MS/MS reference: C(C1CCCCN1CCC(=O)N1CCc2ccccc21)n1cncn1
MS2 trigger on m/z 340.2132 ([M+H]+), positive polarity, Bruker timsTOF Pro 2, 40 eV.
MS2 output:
S, above 30% of base peak: 110.0967 [C7H12N+], 179.1298 [C9H15N4+] | M, 5-30%: 174.0917 [C11H12NO+], 82.0649 [C5H8N+] | W, below 5%: 146.0600 [C9H8NO+], 271.1809 [C17H23N2O+]
Collision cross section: 182.3
